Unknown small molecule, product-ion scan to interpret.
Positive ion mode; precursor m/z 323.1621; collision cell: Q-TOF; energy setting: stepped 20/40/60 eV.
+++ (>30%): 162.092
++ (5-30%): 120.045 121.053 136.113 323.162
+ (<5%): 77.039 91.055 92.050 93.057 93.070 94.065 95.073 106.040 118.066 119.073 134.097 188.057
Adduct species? [M+H]+. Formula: C17H18N6O. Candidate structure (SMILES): n1(C2CC2)c(C)cc(C(=O)Nc2cnn(-c3ncccn3)c2)c1C.
